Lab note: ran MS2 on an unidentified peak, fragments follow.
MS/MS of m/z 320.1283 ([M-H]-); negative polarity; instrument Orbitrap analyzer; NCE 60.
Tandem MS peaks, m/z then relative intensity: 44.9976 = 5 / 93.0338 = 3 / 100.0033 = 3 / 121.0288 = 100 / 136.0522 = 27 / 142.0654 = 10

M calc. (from [M-H]-): 320.1283 + 1.0073 = 321.1356 Da
Searched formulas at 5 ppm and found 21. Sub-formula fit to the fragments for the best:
C14H20N5O2P +0.4 ppm, 98%
C13H16FN7O2 +1.9 ppm, 98%
C20H19NO3 -2.9 ppm, 100%
Rather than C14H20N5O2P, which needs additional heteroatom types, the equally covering C20H19NO3 is selected (-2.9 ppm, RDBE 12).
Assigned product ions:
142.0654 C10H8N-, loss of C10H10O3
136.0522 C8H8O2-, loss of C12H10NO
121.0288 C7H5O2-, loss of C13H13NO
These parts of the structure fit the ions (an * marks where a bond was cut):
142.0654 *Nc1cccc2ccccc12
136.0522 *c1ccc(OC)c(OC)c1
Final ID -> COc1ccc(CC(=O)Nc2cccc3ccccc23)cc1OC | C20H19NO3
